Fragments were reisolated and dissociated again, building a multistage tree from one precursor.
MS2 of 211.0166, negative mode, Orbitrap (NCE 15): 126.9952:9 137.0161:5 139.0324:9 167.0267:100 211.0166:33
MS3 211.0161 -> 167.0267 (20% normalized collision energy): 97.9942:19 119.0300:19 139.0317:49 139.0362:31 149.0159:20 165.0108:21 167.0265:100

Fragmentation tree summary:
C10H8ClO3- -(CO2)-> C9H8ClO-
ADDUCT	[M-H]-
FORMULA	C10H9ClO3
SMILES	O=C(O)CC1OCc2cc(Cl)ccc21
